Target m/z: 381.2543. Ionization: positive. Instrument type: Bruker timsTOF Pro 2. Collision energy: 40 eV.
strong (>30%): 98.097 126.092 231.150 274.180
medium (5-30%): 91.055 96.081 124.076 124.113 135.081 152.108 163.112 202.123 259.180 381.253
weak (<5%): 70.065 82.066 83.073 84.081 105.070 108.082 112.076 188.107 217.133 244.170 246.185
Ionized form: [M+H]+. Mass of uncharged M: 380.2464. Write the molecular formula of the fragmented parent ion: C24H33N2O2+. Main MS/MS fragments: 274.180 C17H24NO2+, 231.150 C14H19N2O+, 126.092 C7H12NO+, 98.097 C6H12N+, 91.055 C7H7+. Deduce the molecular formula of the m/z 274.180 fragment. C17H24NO2+. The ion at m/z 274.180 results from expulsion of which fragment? C7H9N. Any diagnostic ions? 91.055 = benzyl/tropylium. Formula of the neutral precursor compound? C24H32N2O2. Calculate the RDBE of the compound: 10. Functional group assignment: amide, tertiary amine, benzene ring, piperidine. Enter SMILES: Cc1ccc(OCCCN2CCC(C(=O)NCc3ccccc3)CC2)cc1C.
